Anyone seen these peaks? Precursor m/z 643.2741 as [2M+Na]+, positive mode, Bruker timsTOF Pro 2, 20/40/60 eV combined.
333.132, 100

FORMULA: C17H18N4O2
